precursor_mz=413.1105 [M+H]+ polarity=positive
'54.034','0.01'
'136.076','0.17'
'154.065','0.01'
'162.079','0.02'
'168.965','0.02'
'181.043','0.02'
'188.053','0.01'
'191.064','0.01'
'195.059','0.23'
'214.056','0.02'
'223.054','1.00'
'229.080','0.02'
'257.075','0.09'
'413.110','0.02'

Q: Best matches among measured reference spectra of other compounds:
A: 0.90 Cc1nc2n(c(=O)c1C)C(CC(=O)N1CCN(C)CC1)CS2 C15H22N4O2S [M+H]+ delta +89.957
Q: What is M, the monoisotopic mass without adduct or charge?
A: 412.1028
Q: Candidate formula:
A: C20H20N4O2S2
Q: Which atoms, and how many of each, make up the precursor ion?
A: C20H21N4O2S2+
Q: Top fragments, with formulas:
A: 257.075 C14H13N2OS+; 223.054 C10H11N2O2S+; 195.059 C9H11N2OS+; 136.076 C8H10NO+
Q: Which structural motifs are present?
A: amide, thioether, benzene ring, thiazole, pyrimidine
Q: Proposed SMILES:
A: Cc1nc(-c2ccccc2NC(=O)CC2CSc3nc(C)c(C)c(=O)n32)cs1
Q: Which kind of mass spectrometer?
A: Orbitrap ID-X
Q: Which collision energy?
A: stepped or merged NCE 20/30/60
